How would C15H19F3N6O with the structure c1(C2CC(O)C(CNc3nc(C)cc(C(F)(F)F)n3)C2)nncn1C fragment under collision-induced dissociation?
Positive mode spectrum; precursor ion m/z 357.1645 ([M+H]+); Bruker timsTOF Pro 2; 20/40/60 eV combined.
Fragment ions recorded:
high (above 30% of base peak): [162.1031 [C9H12N3+], 190.0592 [C7H7F3N3+], 339.1548 [C15H18F3N6+], 357.1655 [C15H20F3N6O+]]
mid (5-30%): [79.0549, 84.0564 [C3H6N3+], 146.0719, 147.0795]
CCS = 182.9
